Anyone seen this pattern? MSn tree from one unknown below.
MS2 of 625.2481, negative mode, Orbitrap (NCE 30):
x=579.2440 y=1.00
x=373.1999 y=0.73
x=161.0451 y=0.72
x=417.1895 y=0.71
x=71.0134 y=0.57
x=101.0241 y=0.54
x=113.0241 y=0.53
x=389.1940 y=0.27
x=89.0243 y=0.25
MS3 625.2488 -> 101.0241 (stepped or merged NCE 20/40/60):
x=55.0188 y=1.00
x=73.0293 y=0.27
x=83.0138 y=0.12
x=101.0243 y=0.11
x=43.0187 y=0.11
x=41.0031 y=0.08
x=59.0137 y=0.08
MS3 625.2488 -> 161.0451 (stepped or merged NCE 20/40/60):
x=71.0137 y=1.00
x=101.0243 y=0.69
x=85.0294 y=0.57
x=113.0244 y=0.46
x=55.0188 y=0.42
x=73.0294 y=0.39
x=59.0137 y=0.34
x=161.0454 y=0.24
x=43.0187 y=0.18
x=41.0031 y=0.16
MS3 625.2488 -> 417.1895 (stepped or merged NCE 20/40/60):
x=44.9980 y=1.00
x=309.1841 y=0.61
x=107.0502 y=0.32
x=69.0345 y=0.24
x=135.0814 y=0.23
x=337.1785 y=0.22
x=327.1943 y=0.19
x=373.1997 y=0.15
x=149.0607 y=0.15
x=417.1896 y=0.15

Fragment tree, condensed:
C30H41O14- -(C26H36O11)-> C4H5O3-
C30H41O14- -(C24H32O9)-> C6H9O5-
C30H41O14- -(C7H12O7)-> C23H29O7-
Ion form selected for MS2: [M+HCOO]-. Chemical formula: C29H40O12. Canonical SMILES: CC12CCC3C(CCC4(OC5OC(CO)C(O)C(O)C5O)C5OC5CCC34O)C1(O)CC(O)C2c1ccc(=O)oc1.
